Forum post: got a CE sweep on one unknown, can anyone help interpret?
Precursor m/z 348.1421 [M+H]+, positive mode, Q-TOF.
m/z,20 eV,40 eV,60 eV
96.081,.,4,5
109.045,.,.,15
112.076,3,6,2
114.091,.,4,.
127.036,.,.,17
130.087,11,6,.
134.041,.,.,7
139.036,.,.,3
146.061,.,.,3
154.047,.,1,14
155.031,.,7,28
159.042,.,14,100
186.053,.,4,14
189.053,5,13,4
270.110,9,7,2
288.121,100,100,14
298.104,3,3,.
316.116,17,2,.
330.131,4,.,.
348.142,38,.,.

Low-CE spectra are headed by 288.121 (C14H17F3NO2+); high-CE spectra are headed by 159.042 (C8H6F3+).
Question: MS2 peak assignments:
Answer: 316.116 C15H17F3NO3+; 288.121 C14H17F3NO2+; 189.053 C9H8F3O+; 186.053 C9H7F3N+; 159.042 C8H6F3+; 155.031 C8H5F2O+; 130.087 C6H12NO2+; 127.036 C7H5F2+
Question: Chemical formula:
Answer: C16H20F3NO4
Question: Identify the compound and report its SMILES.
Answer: c1(C(F)(F)F)ccccc1C(OC)C(=O)N1CCC(O)(CO)CC1
